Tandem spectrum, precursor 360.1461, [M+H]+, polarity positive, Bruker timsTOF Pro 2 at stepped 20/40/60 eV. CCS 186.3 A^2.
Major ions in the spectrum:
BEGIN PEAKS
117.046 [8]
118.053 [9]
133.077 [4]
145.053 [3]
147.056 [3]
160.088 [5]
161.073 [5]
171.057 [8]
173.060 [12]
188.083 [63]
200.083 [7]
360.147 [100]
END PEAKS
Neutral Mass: 359.1382
Formula: C20H17N5O2
Smiles: N#Cc1ccc(CN2CCC(NC(=O)c3ccc4nccn4c3)C2=O)cc1
